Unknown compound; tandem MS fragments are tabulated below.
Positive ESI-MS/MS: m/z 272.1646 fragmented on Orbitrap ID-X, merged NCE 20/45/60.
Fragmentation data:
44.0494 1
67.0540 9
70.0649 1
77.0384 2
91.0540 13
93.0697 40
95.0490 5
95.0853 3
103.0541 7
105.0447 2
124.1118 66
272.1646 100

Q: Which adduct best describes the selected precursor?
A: [M+H]+
Q: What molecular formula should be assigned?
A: C17H21NO2
Q: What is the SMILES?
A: C=C(C(=O)OC1CC2CCC(C1)N2C)c1ccccc1
Q: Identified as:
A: Atropamine (Apoatropin)
Q: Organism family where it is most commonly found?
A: Solanaceae
